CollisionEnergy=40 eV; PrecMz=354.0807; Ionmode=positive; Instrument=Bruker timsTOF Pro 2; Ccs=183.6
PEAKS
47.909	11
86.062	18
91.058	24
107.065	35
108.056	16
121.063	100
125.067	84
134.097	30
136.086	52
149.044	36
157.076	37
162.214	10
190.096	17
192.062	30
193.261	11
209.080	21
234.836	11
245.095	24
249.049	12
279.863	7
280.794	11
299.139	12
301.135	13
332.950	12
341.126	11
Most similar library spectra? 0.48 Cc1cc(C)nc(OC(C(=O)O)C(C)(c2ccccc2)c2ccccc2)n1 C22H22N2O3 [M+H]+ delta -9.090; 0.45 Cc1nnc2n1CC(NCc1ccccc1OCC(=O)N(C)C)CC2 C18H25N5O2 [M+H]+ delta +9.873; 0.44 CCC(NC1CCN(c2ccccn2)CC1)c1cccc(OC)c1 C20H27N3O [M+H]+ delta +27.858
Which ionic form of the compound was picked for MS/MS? [M+H]+
Formula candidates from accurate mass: C16H16FNO5S (+0.3 ppm), C9H20ClNO11 (+2.6 ppm), C9H19ClF2N3O5P (+4.3 ppm), C8H15ClF3N5O5 (+5.8 ppm); 111 CHNOPSFCl formulas within 10 ppm
Neutral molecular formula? C16H16FNO5S
Product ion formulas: 121.063 C8H9O+, 108.056 C7H8O+
Deduced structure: COc1ccc(CC(=O)O)cc1S(=O)(=O)Nc1cc(C)ccc1F
